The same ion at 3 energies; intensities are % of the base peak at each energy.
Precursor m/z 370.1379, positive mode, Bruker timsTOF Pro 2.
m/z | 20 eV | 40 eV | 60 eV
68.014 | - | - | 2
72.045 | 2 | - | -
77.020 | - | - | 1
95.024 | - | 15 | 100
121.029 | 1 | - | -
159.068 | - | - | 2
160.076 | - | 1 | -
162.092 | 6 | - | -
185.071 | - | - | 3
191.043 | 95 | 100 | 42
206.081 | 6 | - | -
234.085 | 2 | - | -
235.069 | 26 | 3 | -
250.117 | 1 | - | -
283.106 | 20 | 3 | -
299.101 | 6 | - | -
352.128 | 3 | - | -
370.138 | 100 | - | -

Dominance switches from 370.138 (C17H19F3N3O3+) to 95.024 (C4H3N2O+) across the collision energy range.
Ion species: [M+H]+
Fragment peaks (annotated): 235.069 C9H10F3N2O2+, 191.043 C7H6F3N2O+, 95.024 C4H3N2O+
What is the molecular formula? C17H18F3N3O3
SMILES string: O=C(c1cnn(CCC(F)(F)F)c1)N1CCOC(c2cccc(O)c2)C1
